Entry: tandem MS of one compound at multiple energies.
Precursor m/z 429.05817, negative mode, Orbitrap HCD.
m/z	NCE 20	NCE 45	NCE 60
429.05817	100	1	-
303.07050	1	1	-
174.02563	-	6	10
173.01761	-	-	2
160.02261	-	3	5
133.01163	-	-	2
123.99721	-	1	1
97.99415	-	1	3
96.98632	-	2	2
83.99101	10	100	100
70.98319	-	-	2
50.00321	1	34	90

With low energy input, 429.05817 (C21H13N6OS2-) is the prominent product ion; with high energy input, 83.99101 (C3H2NS-) is.
{"adduct": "[M-H]-", "fragments": "83.99101 C3H2NS-", "formula": "C21H14N6OS2", "smiles": "O=c1c(N=Nc2nccs2)c(-c2ccccc2)[nH]n1-c1nc(-c2ccccc2)cs1", "name": "BTSA1"}
